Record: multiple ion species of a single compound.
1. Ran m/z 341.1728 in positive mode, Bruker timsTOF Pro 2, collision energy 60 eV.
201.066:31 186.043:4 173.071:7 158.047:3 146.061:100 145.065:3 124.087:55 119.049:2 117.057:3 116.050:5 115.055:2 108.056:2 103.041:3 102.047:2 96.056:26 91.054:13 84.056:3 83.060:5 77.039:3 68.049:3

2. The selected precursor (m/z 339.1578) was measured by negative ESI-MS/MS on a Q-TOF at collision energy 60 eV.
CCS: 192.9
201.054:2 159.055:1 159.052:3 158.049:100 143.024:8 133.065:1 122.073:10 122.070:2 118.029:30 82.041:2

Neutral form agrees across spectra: 340.1655 from 341.1728 as [M+H]+, 340.1651 from 339.1578 as [M-H]-.
Question: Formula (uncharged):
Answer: C17H20N6O2
Question: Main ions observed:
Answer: from the [M-H]- precursor, 122.073 C6H8N3-
Question: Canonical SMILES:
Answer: CCC(NC(=O)c1cc(-c2ccc(OC)cc2)n[nH]1)c1nc(C)n[nH]1
